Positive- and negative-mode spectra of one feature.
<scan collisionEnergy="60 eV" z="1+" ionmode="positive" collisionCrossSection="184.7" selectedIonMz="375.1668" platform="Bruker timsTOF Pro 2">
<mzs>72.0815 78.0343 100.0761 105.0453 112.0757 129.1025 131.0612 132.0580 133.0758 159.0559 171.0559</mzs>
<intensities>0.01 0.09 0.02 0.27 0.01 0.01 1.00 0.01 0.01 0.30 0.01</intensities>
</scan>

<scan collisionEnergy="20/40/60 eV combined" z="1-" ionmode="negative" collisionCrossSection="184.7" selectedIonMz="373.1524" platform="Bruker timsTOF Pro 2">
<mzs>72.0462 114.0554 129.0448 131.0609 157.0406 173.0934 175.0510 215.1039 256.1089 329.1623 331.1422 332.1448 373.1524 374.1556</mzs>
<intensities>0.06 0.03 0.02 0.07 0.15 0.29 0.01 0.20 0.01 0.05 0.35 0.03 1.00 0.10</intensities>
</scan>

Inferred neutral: 374.1595 from 375.1668 as [M+H]+; 374.1597 from 373.1524 as [M-H]-
formula: C18H22N4O5
fragments: from the [M+H]+ precursor, 159.0559 C9H7N2O+; 131.0612 C8H7N2+; 78.0343 C5H4N+
smiles: C(C(=O)N1CCOC(CN(CC(=O)O)C(C)=O)C1)c1cn2ccccc2n1
name: 2-(N-{[4-(2-{imidazo[1,2-a]pyridin-2-yl}acetyl)morpholin-2-yl]methyl}acetamido)acetic acid
